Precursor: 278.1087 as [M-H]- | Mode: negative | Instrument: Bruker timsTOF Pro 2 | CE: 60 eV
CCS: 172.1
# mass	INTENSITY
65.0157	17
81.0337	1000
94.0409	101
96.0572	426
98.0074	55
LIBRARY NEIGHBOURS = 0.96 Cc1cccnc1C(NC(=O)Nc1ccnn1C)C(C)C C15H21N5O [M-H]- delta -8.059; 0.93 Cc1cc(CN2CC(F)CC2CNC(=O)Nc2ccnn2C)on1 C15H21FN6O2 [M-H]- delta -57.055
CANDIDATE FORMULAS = C12H17N5OS (+2.1 ppm), C11H22ClN3OS (-4.4 ppm), C7H17F4N5S (+6.8 ppm), C8H17N5O6 (-6.8 ppm); 21 CHNOPSFCl formulas within 10 ppm
FORMULA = C12H17N5OS
GROUPS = urea, pyrazole, thiazole
SMILES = CCC(NC(=O)Nc1ccnn1C)c1nc(C)cs1
NAME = 1-[1-(4-methyl-1,3-thiazol-2-yl)propyl]-3-(1-methyl-1H-pyrazol-5-yl)urea
